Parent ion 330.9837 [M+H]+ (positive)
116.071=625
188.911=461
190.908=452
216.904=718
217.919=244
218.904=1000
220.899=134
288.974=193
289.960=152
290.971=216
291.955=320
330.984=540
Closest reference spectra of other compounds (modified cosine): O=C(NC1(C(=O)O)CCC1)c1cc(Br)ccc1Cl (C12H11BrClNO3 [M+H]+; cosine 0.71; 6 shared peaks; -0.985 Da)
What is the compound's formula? C12H12BrClN2O2
Peak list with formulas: 288.974 C10H11BrClN2O+; 216.904 C7H3BrClO+; 188.911 C6H3BrCl+
Ring/double-bond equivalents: 7
Structure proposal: CC(=O)N1CC(NC(=O)c2cccc(Br)c2Cl)C1
MS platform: Bruker timsTOF Pro 2
Collision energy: 20/40/60 eV combined
Collision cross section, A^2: 159.4
